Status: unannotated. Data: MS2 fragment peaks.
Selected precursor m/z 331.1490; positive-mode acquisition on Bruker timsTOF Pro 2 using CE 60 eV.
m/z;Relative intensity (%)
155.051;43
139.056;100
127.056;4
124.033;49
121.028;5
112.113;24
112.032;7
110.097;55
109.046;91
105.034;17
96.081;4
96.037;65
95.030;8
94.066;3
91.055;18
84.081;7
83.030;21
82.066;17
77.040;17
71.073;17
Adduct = [M+H]+
Formula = C15H23FN2O3S
Smiles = c1cc(S(=O)(=O)NC2CCC(N(C)C)C2)c(C)c(F)c1OC
